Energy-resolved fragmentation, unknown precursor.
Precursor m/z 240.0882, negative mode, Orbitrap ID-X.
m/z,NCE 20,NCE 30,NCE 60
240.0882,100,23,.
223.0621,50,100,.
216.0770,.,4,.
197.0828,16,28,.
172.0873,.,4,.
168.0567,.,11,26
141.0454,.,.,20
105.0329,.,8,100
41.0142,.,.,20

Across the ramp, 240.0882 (C12H10N5O-) is the base peak at the low end and 105.0329 (C5H3N3-) at the high end.
What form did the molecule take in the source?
[M-H]-
What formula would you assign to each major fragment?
223.0621 C12H7N4O-, 197.0828 C11H9N4-, 105.0329 C5H3N3-
Molecular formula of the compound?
C12H11N5O
Compound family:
Pyrrolopyrimidines
Structure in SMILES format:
Nc1nc(=O)c2[nH]cc(Cc3cccnc3)c2[nH]1
